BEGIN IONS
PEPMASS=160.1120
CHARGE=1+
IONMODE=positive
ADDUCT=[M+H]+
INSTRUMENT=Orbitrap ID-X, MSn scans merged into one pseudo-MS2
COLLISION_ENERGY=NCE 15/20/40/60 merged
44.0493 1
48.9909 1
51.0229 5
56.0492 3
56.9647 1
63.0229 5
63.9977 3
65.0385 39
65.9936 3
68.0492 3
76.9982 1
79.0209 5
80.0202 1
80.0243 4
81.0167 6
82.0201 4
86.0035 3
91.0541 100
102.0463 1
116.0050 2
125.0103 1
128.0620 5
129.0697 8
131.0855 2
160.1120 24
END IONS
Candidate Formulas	C11H13N (-0.5 ppm)
Formula	C11H13N
Fragments	129.0697 C10H9+; 128.0620 C10H8+; 91.0541 C7H7+; 65.0385 C5H5+; 63.0229 C5H3+
Class	Benzenoids > Benzene and substituted derivatives > Phenylmethylamines
Smiles	C#CCN(C)Cc1ccccc1
Name	pargyline
